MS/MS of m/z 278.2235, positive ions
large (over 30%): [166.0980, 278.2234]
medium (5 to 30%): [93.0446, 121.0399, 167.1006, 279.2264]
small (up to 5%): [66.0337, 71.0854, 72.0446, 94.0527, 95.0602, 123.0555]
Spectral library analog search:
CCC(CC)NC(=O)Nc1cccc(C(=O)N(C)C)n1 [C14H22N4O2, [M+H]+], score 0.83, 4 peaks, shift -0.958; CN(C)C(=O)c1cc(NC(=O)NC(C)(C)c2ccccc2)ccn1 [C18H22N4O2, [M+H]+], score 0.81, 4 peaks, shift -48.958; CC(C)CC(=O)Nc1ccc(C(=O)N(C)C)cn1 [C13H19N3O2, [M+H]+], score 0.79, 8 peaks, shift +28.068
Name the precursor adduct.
[M+H]+
Possible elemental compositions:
C16H27N3O (+2.9 ppm), C14H32NO2P (-3.0 ppm), C15H32ClNO (-3.7 ppm), C9H24FN9 (+8.5 ppm), C13H31N3OS (-9.2 ppm); 6 CHNOPSFCl formulas within 10 ppm
Deduce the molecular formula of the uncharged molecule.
C16H27N3O
Major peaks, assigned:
166.0980 C8H12N3O+, 121.0399 C6H5N2O+, 93.0446 C5H5N2+
Annotation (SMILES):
CCC(CC)(CC)CNc1cc(C(=O)N(C)C)ccn1
Instrument:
Bruker timsTOF Pro 2
Collision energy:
20/40/60 eV combined
Collision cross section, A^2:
177.2
